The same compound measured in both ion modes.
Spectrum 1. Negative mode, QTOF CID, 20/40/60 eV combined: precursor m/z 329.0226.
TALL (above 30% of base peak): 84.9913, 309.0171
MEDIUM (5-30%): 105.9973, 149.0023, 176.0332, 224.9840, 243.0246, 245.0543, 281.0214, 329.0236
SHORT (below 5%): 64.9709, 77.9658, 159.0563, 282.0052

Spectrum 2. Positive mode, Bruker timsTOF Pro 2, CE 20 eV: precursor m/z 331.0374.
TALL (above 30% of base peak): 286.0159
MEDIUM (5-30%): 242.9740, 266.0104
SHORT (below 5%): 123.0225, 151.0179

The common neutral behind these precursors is 330.0299 from 329.0226 as [M-H]-; 330.0301 from 331.0374 as [M+H]+.
1. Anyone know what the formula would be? C10H10F4N2O4S
2. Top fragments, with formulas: from the [M-H]- precursor, 309.0171 C10H8F3N2O4S-; 281.0214 C9H8F3N2O3S-; 243.0246 C9H8FN2O3S-; 149.0023 C3H5N2O3S-; 84.9913 CF3O-
3. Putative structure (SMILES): CC(NS(=O)(=O)c1c(F)cccc1OC(F)(F)F)C(N)=O
